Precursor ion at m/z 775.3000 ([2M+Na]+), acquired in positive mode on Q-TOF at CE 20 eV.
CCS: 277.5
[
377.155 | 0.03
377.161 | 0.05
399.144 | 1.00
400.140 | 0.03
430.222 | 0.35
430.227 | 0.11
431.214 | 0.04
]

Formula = C21H20N4O3
